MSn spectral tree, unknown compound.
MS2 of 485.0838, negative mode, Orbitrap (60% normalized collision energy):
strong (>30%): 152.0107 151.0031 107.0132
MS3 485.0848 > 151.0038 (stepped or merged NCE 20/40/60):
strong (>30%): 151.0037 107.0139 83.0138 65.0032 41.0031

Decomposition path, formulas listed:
C21H22ClO11- -(C14H19ClO7)-> C7H3O4-
adduct	[M+Cl]-
formula	C21H22O11
class	Flavonoids / Flavonoid glycosides
np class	Shikimates and Phenylpropanoids / Flavonoids
name	Astilbin
smiles	CC1OC(OC2C(=O)c3c(O)cc(O)cc3OC2c2ccc(O)c(O)c2)C(O)C(O)C1O
